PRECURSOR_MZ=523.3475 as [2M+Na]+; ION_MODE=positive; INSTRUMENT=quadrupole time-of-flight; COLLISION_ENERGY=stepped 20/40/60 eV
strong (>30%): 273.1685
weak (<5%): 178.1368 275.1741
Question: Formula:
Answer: C13H22N4O
Question: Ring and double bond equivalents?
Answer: 5
Question: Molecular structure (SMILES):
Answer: CCCN1CCc2c(cnn2C)C1C(=O)N(C)C
